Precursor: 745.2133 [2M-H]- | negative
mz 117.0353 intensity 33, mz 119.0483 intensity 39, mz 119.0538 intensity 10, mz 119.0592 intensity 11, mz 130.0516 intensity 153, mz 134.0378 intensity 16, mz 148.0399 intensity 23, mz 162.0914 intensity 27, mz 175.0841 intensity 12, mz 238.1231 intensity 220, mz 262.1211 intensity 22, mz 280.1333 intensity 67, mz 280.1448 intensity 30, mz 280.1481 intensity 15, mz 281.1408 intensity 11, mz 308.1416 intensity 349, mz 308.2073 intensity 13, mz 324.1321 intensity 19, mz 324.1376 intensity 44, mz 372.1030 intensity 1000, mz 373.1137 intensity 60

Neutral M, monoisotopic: 373.1096. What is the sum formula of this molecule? C18H19N3O4S. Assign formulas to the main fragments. 119.0483 C8H7O-; 117.0353 C8H5O-. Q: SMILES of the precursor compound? CC(=O)Nc1cccc(C(C)NS(=O)(=O)Cc2noc3ccccc23)c1. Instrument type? Bruker timsTOF Pro 2. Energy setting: 40 eV. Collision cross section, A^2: 251.6.
